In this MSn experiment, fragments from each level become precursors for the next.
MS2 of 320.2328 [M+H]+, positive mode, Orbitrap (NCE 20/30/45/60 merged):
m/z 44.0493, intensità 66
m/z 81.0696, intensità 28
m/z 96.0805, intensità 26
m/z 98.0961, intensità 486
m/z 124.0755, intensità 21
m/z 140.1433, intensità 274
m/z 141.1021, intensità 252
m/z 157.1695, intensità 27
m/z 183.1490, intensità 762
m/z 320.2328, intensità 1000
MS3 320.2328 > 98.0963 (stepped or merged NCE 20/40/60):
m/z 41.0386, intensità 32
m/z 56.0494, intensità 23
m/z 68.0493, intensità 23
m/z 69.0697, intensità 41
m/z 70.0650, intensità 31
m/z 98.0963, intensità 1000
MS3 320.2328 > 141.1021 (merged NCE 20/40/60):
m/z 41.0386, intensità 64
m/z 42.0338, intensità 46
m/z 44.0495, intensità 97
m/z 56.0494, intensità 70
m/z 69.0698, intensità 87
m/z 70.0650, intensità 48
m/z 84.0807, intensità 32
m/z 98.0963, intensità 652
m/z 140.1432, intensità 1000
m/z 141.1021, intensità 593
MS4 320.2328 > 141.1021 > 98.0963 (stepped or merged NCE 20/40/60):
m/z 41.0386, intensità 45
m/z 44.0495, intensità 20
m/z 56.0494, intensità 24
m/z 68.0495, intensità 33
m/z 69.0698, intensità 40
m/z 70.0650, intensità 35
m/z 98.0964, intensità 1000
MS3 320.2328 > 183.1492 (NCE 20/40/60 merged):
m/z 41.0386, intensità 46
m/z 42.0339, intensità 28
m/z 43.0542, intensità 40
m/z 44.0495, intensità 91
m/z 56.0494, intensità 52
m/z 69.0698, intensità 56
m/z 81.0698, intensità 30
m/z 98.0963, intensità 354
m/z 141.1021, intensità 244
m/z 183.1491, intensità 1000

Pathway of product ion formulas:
C18H30N3O2+ -(C12H18N2O2)-> C6H12N+
C18H30N3O2+ -(C11H17NO)-> C7H13N2O+ -(CHNO)-> C6H12N+
C18H30N3O2+ -(C8H11NO)-> C10H19N2O+
Question: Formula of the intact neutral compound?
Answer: C18H29N3O2
Question: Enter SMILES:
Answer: CC(C)N1CCC(CNC(=O)NCCOc2ccccc2)CC1
